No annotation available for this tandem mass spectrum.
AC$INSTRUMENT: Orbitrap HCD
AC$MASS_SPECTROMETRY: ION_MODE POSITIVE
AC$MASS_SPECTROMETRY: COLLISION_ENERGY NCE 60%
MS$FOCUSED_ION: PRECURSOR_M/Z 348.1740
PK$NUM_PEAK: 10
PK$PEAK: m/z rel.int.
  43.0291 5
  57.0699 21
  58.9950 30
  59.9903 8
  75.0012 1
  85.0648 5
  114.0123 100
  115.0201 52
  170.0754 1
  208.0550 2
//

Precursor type [M+H]+; M(neutral) = 348.1740 - 1.0073 = 347.1667 Da.
28 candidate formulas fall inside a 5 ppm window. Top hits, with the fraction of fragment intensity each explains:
C18H25N3O2S -0.1 ppm, 100%
C15H26FN3O3S -3.4 ppm, 100%
C11H22FN9OS +4.4 ppm, 99%
Coverage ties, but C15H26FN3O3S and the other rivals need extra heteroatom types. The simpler C18H25N3O2S is right (-0.1 ppm; RDBE 8).
Interpretation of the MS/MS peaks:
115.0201 C3H5N3S+, loss of C15H21O2
114.0123 C3H4N3S+, loss of C15H22O2
85.0648 C5H9O+, loss of C13H17N3OS
57.0699 C4H9+, loss of C14H17N3O2S; butyl cation
The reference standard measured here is N-{5-[(4-tert-butylphenoxy)methyl]-1,3,4-thiadiazol-2-yl}pentanamide, C18H25N3O2S, CCCCC(=O)Nc1nnc(COc2ccc(C(C)(C)C)cc2)s1.
